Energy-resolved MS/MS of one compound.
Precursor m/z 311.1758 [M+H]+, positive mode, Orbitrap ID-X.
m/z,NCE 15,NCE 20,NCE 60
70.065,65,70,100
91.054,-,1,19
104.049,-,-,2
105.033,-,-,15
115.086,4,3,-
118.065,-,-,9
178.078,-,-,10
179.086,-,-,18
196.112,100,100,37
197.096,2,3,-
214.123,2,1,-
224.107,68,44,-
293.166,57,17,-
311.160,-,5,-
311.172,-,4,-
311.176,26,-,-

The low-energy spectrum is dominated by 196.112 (C14H14N+), the high-energy spectrum by 70.065 (C4H8N+).
- Assign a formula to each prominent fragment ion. 293.166 C19H21N2O+; 224.107 C15H14NO+; 196.112 C14H14N+; 179.086 C14H11+; 178.078 C14H10+; 105.033 C7H5O+; 91.054 C7H7+; 70.065 C4H8N+
- Neutral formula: C19H22N2O2
- Structural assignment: O=C(NC(c1ccccc1)C(O)c1ccccc1)C1CCCN1
